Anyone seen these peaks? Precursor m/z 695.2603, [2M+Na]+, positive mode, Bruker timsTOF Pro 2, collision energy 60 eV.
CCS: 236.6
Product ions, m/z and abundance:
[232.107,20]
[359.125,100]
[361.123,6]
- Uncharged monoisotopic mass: 336.1353
- Give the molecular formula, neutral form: C16H21ClN4O2
